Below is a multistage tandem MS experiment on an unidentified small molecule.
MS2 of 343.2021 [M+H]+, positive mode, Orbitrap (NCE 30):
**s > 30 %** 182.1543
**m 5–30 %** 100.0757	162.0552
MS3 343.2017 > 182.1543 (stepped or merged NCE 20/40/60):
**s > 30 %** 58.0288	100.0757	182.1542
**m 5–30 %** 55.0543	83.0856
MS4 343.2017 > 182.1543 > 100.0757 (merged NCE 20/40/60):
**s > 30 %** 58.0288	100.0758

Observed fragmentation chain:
C20H27N2O3+ -(C9H7NO2)-> C11H20NO+ -(C6H10)-> C5H10NO+
- Deduce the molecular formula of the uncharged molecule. C20H26N2O3
- Translate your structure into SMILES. CN(C(=O)CCCOc1ccc2[nH]c(=O)ccc2c1)C1CCCCC1
- Proper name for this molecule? cilostamide
